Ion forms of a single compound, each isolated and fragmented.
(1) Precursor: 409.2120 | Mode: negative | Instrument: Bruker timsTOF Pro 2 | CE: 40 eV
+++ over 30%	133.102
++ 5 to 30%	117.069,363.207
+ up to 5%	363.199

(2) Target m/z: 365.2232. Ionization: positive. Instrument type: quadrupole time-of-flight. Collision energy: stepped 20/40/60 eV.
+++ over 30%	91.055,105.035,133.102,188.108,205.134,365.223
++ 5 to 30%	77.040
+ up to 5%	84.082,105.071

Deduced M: 364.2138 from 409.2120 as [M+HCOO]-, 364.2159 from 365.2232 as [M+H]+.
Which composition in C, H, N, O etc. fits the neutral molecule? C23H28N2O2
Major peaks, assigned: from the [M+HCOO]- precursor, 363.207 C23H27N2O2-, 133.102 C10H13-, 117.069 C9H9-
Best-matching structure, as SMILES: CC(C)C(C(=O)NC1CCN(C(=O)c2ccccc2)CC1)c1ccccc1
